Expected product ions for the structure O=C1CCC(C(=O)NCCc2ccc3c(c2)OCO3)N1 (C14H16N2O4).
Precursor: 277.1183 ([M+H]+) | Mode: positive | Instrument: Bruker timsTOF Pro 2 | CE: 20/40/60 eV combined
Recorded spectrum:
peak 65.0390 / 2 C5H5+
peak 84.0445 / 35 C4H6NO+
peak 91.0549 / 51 C7H7+
peak 119.0500 / 28 C8H7O+
peak 149.0606 / 100 C9H9O2+
peak 166.0866 / 36 C9H12NO2+
peak 232.0978 / 3 C13H14NO3+
peak 277.1179 / 27 C14H17N2O4+
